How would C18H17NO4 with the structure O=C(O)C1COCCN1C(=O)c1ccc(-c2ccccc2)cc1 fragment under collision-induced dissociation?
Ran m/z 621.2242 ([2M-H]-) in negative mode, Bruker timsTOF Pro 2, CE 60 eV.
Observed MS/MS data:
197.0607 | 999
153.0710 | 578
153.0807 | 85
266.1190 | 35
CCS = 243.4
